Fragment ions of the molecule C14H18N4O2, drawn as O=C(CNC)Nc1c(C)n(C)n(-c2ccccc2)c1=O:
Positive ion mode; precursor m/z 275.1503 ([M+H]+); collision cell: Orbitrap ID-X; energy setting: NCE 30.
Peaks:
strong (>30%): 204.1128 [C11H14N3O+] 214.0971 [C12H12N3O+]
medium (5-30%): 44.0493 [C2H6N+] 56.0492 [C3H6N+] 83.0600 [C4H7N2+] 85.0756 [C4H9N2+] 159.0912 [C10H11N2+] 187.0863 [C11H11N2O+] 201.1018
weak (<5%): 94.0647 104.0490 111.0548 [C5H7N2O+] 173.0707 [C10H9N2O+] 202.0972 [C11H12N3O+] 216.1128 [C12H14N3O+] 226.0973 [C13H12N3O+] 228.1128 [C13H14N3O+] 244.1078 [C13H14N3O2+] 257.1396 [C14H17N4O+]
